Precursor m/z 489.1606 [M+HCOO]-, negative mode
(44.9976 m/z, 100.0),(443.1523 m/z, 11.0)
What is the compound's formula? C25H24N4O2S
Functional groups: amide; lactam; benzene ring; thiophene; imidazole
Translate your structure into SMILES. c1cccc(CN2CCn3c(nc4cc(C(=O)NC(CC)c5cccs5)ccc43)C2=O)c1
Instrument: Orbitrap ID-X
Which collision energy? NCE 15%
